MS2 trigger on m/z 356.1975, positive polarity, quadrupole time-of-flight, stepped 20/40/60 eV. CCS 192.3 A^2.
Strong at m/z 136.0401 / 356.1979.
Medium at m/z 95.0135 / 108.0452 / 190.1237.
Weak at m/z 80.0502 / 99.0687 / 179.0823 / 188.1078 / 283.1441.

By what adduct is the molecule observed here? [M+H]+. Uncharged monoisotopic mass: 355.1896. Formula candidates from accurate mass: C13H31ClN5O2P (-0.5 ppm), C20H25N3O3 (+1.8 ppm), C15H26ClN7O (+4.2 ppm), C10H23F6N7 (-4.8 ppm); 45 CHNOPSFCl formulas within 10 ppm. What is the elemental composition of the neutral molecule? C20H25N3O3. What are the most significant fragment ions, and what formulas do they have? 190.1237 C12H16NO+; 179.0823 C9H11N2O2+; 136.0401 C7H6NO2+; 108.0452 C6H6NO+; 95.0135 C5H3O2+. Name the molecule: N,1-dimethyl-N-{[(2S,3S)-4-methyl-3-phenylmorpholin-2-yl]methyl}-6-oxo-1,6-dihydropyridine-3-carboxamide. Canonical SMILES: CN(CC1OCCN(C)C1c1ccccc1)C(=O)c1ccc(=O)n(C)c1.
